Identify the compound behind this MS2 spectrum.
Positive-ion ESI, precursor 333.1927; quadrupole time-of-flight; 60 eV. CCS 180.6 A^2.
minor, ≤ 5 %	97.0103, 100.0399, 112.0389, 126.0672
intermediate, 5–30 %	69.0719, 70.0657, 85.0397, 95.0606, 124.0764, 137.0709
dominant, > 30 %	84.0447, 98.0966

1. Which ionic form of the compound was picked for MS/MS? [M+H]+
2. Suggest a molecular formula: C17H24N4O3
3. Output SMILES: Cc1nc(C2(NC(=O)C3CC(=O)N(C4CCCC4)C3)CCC2)no1
